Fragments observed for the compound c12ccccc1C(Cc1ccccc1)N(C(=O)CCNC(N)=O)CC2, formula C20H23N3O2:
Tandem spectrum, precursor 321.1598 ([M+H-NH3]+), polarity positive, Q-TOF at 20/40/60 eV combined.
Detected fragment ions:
strong (>30%): 91.0545 [C7H7+] 129.0699 [C10H9+] 132.0813 [C9H10N+] 207.1174 [C16H15+] 224.1431 [C16H18N+] 321.1600 [C20H21N2O2+]
medium (5-30%): 105.0704 [C8H9+] 127.0545 [C10H7+] 128.0625 [C10H8+] 229.0969 [C13H13N2O2+]
weak (<5%): 65.0392 70.0296 [C3H4NO+] 115.0535 [C9H7+] 117.0572 [C8H7N+] 141.0671 [C6H9N2O2+] 178.0750 191.0871 [C15H11+] 192.0933 [C15H12+] 205.1013 [C16H13+] 278.1500
